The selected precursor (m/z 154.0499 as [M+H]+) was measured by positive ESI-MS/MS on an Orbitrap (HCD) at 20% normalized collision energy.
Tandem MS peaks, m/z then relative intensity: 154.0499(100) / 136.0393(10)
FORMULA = C7H7NO3
SMILES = C(=O)(O)c1cccn(C)c1=O
